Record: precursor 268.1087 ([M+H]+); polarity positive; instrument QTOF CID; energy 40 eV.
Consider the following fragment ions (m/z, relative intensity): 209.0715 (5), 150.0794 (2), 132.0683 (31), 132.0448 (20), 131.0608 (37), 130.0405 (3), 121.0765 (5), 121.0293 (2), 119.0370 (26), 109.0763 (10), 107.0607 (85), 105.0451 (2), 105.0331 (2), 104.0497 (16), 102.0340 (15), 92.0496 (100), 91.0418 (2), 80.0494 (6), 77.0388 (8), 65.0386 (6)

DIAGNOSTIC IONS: 77.0388 = phenyl
FORMULA: C15H13N3O2
GROUPS: amide; nitrile; benzene ring; pyridine
SMILES: N#Cc1ccccc1OCC(=O)NCc1ccccn1
NAME: 2-(2-cyanophenoxy)-N-[(pyridin-2-yl)methyl]acetamide
